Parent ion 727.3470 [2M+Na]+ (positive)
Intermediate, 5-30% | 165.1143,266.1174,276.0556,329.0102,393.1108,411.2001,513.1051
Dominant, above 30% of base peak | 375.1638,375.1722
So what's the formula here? C21H24N2O3. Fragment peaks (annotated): 266.1174 C17H16NO2+. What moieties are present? amide; benzene ring. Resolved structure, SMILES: CC(C)C(=O)Nc1ccc(CNC(=O)C2OCCc3ccccc32)cc1. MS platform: Bruker timsTOF Pro 2. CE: stepped 20/40/60 eV. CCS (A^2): 260.6.
